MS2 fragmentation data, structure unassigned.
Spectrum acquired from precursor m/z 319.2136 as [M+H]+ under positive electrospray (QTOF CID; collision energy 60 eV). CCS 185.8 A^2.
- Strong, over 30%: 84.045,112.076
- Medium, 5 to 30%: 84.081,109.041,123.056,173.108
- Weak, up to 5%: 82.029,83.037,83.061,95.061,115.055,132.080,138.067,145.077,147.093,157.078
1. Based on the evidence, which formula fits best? C17H26N4O2
2. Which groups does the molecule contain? amide, lactam, pyrazole
3. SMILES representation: CCN1CC(NC(=O)c2cn(C)nc2C2CCCCC2)CC1=O
